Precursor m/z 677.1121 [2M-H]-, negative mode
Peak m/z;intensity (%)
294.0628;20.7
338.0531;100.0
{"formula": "C15H17NO4S2", "fragments": "338.0531 C15H16NO4S2-; 294.0628 C14H16NO2S2-", "groups": "carboxylic acid; sulfonamide; pyrrolidine; thiophene", "smiles": "Cc1cc(S(=O)(=O)N2CC3C4C=CC(C4)C3C2)sc1C(=O)O", "instrument": "Bruker timsTOF Pro 2", "collision_energy": "20 eV", "ccs": "242.9"}
